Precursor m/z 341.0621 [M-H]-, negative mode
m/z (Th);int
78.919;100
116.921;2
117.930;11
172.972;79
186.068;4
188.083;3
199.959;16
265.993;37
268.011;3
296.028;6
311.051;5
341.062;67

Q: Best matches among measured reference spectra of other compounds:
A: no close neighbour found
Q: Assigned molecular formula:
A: C13H19BrN4O2
Q: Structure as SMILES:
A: CCc1n[nH]c(C(=O)N2CC3OCCN(C)C3C2)c1Br
Q: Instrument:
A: Bruker timsTOF Pro 2
Q: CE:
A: 40 eV
Q: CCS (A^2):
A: 175.1
